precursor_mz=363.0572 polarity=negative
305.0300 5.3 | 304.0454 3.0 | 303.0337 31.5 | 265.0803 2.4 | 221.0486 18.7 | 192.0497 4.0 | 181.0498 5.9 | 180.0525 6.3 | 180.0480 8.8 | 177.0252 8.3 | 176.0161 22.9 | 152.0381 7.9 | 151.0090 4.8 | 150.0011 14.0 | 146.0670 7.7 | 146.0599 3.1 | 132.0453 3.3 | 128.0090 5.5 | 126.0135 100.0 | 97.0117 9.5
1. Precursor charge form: [M-H]-
2. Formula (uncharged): C17H17ClN2O3S
3. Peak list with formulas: 303.0337 C15H12ClN2OS-, 221.0486 C11H10ClN2O-, 150.0011 C7H4NOS-
4. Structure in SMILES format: CN(Cc1csc(C(=O)O)c1)C1CCN(c2ccccc2Cl)C1=O
5. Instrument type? Bruker timsTOF Pro 2
6. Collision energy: 40 eV
7. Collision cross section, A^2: 181.6
